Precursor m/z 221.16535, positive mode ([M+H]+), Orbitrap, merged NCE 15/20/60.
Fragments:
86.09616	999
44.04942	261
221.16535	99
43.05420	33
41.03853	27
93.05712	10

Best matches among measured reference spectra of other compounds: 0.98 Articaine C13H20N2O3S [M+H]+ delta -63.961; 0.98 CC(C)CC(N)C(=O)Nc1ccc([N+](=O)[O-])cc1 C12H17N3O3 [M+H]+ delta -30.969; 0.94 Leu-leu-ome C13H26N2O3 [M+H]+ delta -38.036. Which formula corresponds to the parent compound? C13H20N2O. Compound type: Carboxylic acids and derivatives / Amino acids, peptides, and analogues. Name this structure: prilocaine. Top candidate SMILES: CCCNC(C)C(=O)Nc1ccccc1C.
